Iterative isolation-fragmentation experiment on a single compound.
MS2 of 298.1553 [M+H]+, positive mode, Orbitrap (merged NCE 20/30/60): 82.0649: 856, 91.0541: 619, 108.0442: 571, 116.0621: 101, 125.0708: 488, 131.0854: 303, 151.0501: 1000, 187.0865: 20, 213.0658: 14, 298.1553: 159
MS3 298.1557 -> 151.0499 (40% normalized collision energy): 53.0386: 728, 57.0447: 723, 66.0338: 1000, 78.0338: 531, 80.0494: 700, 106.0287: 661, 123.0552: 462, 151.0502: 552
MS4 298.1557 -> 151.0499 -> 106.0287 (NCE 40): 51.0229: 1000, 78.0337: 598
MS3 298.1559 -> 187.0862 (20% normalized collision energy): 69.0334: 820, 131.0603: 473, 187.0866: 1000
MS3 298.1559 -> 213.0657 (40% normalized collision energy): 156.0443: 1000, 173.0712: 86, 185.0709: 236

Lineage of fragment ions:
C17H20N3O2+ -(C10H13N)-> C7H7N2O2+ -(CH3NO)-> C6H4NO+
C17H20N3O2+ -(C6H9NO)-> C11H11N2O+
1. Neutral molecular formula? C17H19N3O2
2. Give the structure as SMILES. c1(C(N)=O)cc(C(=O)NCC2CC2c2ccccc2)n(C)c1
